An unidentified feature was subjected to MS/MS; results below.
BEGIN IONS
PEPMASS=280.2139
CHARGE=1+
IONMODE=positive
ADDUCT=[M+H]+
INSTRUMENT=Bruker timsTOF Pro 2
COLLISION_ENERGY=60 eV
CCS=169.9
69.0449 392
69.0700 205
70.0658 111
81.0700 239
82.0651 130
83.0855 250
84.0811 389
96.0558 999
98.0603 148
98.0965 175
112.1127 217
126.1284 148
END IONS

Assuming [M+H]+, subtracting the adduct gives 280.2139 - 1.0073 = 279.2066 Da for the neutral.
6 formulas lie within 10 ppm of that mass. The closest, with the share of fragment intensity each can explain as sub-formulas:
C11H26FN5O2 -1.5 ppm, 31%
C14H25N5O +2.6 ppm, 84%
C12H30N3O2P -3.4 ppm, 31%
Taking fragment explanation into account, C14H25N5O ranks highest (+2.6 ppm; RDBE 5).
Main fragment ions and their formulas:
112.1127 C7H14N+, loss of C7H12N4O
96.0558 C4H6N3+, loss of C10H20N2O
84.0811 C5H10N+, loss of C9H16N4O
83.0855 C6H11+, loss of C8H15N5O
81.0700 C6H9+, loss of C8H17N5O
69.0700 C5H9+, loss of C9H17N5O
69.0449 C3H5N2+, loss of C11H21N3O
Bond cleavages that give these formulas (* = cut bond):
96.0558 *Cc1ncn(C)n1
All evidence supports C14H25N5O with the connectivity CC(C)C1CCCN(C(=O)NCc2ncn(C)n2)CC1.
